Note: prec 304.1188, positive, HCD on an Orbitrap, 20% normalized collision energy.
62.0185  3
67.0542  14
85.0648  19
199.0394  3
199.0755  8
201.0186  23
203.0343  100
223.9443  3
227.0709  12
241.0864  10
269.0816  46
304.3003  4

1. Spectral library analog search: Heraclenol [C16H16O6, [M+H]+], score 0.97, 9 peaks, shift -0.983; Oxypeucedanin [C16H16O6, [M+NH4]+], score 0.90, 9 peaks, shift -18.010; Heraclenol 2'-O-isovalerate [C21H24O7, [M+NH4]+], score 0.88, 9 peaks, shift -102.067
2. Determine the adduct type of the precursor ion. [M+NH4]+
3. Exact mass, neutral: 286.0841
4. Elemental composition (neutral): C16H14O5
5. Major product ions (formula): 269.0816 C16H13O4+, 203.0343 C11H7O4+, 201.0186 C11H5O4+, 85.0648 C5H9O+, 67.0542 C5H7+
6. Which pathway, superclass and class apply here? Shikimates and Phenylpropanoids / Coumarins
7. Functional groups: benzene ring; furan; epoxide
8. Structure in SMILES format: CC1(C)OC1COc1c2occc2cc2ccc(=O)oc12
9. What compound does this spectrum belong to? Heraclenin
10. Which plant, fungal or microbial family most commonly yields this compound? Apiaceae
